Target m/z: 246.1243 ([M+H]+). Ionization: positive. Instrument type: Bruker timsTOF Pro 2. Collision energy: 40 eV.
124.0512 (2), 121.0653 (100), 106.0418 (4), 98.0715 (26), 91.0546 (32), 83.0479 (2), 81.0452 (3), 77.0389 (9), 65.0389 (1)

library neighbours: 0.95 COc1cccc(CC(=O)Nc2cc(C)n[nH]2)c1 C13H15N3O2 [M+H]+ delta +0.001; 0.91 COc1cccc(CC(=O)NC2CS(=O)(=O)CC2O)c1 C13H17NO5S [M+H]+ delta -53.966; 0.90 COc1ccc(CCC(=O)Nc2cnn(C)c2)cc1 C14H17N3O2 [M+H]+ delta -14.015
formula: C13H15N3O2
rdbe: 8
name: 2-(3-methoxyphenyl)-N-(1-methyl-1H-pyrazol-3-yl)acetamide
smiles: Cn1ccc(NC(=O)Cc2cccc(OC)c2)n1
